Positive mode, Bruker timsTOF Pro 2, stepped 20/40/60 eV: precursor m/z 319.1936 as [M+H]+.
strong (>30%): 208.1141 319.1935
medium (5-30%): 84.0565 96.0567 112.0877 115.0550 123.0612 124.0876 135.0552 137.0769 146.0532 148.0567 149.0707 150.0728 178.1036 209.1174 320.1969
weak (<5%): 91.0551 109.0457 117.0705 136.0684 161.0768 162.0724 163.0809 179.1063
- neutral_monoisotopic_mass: 318.1856
- Proposed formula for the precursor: C17H24FN4O+
- Fragment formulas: 208.1141 C12H15FNO+; 178.1036 C11H13FN+; 148.0567 C9H7FN+; 146.0532 C10H7F+; 137.0769 C9H10F+; 123.0612 C8H8F+; 112.0877 C5H10N3+; 84.0565 C3H6N3+
- m/z 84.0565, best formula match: C3H6N3+
- Which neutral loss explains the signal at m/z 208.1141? C5H9N3
- Which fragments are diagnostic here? 109.0457 = fluorobenzyl
- Suggest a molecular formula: C17H23FN4O
- What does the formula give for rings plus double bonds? 8
- Functional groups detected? tertiary amine; benzene ring; morpholine; aryl fluoride
- Best-matching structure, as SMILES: CCn1nnc(C)c1CN1CCOC(c2ccc(F)c(C)c2)C1
